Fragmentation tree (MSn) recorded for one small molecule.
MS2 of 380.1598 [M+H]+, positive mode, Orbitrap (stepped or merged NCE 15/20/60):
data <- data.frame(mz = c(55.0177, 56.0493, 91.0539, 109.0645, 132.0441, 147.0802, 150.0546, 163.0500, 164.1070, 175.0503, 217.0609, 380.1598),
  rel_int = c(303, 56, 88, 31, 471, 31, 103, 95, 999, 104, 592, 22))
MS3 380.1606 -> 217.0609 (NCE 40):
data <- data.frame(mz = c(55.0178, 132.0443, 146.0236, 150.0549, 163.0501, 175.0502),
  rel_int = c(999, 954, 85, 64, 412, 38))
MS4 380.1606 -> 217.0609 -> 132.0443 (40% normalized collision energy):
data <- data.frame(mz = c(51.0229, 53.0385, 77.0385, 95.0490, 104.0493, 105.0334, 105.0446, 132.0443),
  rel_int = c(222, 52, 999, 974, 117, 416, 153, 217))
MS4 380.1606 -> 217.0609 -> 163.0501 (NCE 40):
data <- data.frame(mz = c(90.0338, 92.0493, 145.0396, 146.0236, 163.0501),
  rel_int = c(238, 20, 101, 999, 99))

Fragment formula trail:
C21H22N3O4+ -(C10H13NO)-> C11H9N2O3+ -(C3H3NO2)-> C8H6NO+
C21H22N3O4+ -(C10H13NO)-> C11H9N2O3+ -(C3H2O)-> C8H7N2O2+
1. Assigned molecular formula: C21H21N3O4
2. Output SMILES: COc1cccc(C2(NC(=O)CCn3c(=O)[nH]c(=O)c4ccccc43)CC2)c1
